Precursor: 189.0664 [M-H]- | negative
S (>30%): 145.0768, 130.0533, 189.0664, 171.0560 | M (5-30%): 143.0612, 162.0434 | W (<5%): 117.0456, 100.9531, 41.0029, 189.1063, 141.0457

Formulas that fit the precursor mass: C5H11ClN6 (+1.6 ppm), C10H10N2O2 (-2.9 ppm), C5H10F4N2O (+3.9 ppm). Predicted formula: C10H10N2O2. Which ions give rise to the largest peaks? 171.0560 C10H7N2O-, 145.0768 C9H9N2-, 143.0612 C9H7N2-, 130.0533 C8H6N2-, 117.0456 C7H5N2-. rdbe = 7. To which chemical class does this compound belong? Organoheterocyclic compounds / Benzimidazoles. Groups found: carboxylic acid; benzene ring; imidazole. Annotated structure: O=C(O)CCc1nc2ccccc2[nH]1. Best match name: Procodazole. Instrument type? Orbitrap ID-X. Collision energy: NCE 20/30/60 merged.
